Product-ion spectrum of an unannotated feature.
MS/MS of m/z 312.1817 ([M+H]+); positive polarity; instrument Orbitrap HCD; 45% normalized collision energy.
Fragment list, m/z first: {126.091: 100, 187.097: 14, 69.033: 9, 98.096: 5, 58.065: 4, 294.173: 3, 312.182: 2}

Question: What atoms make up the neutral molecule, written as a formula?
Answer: C17H21N5O
Question: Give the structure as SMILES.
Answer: Cc1nc(NC(C)CN2CCCC2=O)cc(-c2ccccn2)n1
